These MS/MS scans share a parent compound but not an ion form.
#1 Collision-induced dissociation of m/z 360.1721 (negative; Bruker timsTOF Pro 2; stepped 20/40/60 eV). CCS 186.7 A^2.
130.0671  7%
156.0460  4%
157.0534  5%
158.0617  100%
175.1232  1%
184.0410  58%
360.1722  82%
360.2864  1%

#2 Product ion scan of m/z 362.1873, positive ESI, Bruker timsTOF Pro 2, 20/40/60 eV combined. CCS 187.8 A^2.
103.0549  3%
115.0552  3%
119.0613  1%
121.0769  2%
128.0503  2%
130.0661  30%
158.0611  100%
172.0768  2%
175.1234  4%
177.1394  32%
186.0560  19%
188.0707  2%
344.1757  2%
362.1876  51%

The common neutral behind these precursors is 361.1794 from 360.1721 as [M-H]-; 361.1800 from 362.1873 as [M+H]+.
Formula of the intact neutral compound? C22H23N3O2. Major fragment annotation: from the [M+H]+ precursor, 186.0560 C11H8NO2+, 177.1394 C11H17N2+, 175.1234 C11H15N2+, 158.0611 C10H8NO+, 130.0661 C9H8N+. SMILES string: O=C(Cc1cc2ccccc2[nH]c1=O)Nc1ccccc1N1CCCCC1.
